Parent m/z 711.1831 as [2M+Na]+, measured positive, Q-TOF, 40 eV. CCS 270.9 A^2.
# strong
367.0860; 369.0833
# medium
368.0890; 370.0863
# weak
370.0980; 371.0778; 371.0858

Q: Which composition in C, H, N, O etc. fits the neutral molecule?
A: C15H21ClN2O3S
Q: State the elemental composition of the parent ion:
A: C30H42Cl2N4NaO6S2+
Q: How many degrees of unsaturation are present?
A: 6
